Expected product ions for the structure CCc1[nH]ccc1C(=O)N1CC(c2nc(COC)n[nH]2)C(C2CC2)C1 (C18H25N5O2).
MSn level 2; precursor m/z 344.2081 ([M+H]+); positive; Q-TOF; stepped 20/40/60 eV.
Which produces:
**abundant** 223.1569	122.0608
**less abundant** 344.2093	163.1238	162.1035	107.0369	94.0657
**low abundance** 249.1355	191.1303	134.0801	133.0769	79.0434
